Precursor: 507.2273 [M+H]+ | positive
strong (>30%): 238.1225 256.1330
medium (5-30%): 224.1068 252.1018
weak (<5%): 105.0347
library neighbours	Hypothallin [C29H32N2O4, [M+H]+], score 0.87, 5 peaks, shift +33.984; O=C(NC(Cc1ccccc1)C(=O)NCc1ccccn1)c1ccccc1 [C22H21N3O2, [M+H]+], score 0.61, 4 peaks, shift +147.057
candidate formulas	C32H30N2O4 (-1.1 ppm), C25H27FN8O3 (+2.0 ppm), C14H33Cl2F5N10 (+2.6 ppm), C30H29F3N2O2 (+3.8 ppm), C22H36F5O5P (-4.0 ppm); 155 CHNOPSFCl formulas within 5 ppm
formula	C32H30N2O4
class	Carboxylic acids and derivatives
name	Asperphenamate
smiles	C(=O)(OCC(Cc1ccccc1)NC(=O)c1ccccc1)C(Cc1ccccc1)NC(=O)c1ccccc1
reported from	Penicillium spathulatum, Begonia nantoensis, Penicillium megasporum, Penicillium brevicompactum and 1 more
instrument	Orbitrap ID-X
collision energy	NCE 15
